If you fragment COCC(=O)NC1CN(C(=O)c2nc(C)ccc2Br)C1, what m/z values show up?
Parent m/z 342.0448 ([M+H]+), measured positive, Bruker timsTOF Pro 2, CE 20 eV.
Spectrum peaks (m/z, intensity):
strong (>30%): 146.082 197.956 214.982 252.998 342.046
medium (5-30%): 128.071 169.961 226.982 240.998 252.014 264.013 271.009 282.024 324.035
weak (<5%): 100.076 270.025
